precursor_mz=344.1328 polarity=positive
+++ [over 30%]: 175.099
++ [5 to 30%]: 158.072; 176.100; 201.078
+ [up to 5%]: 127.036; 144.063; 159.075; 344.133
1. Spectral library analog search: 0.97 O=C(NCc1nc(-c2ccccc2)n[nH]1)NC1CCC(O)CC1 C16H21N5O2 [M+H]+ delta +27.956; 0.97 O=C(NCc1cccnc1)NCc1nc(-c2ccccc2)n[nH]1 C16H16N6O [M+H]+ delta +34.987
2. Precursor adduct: [M+H]+
3. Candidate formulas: C17H15F2N5O (+3.1 ppm), C14H22ClN5OS (+6.3 ppm), C14H19F2N5OS (-6.7 ppm); 57 CHNOPSFCl formulas within 10 ppm
4. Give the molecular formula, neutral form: C17H15F2N5O
5. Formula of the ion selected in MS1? C17H16F2N5O+
6. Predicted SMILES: O=C(NCc1nc(-c2ccccc2)n[nH]1)NCc1cc(F)ccc1F
7. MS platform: Bruker timsTOF Pro 2
8. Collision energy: 20 eV
9. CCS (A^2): 178.7
